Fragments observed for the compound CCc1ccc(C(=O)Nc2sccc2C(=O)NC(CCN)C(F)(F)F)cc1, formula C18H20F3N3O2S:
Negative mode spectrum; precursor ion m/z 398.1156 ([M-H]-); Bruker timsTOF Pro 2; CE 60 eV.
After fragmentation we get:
| m/z | rel. int. | ion |
|---|---|---|
| 265.050 | 3 |  |
| 255.061 | 32 |  |
| 232.070 | 7 |  |
| 230.065 | 15 | C13H12NOS- |
| 228.050 | 5 |  |
| 212.060 | 2 |  |
| 203.118 | 5 |  |
| 196.077 | 4 |  |
| 172.053 | 4 |  |
| 165.038 | 4 |  |
| 149.061 | 3 |  |
| 129.046 | 2 |  |
| 123.986 | 9 | C5H2NOS- |
| 121.994 | 16 | C5H2N2S- |
| 107.025 | 4 |  |
| 106.018 | 3 |  |
| 105.071 | 11 | C8H9- |
| 97.000 | 100 | C4H3NS- |
| 95.992 | 3 | C4H2NS- |
| 68.996 | 6 | CF3- |
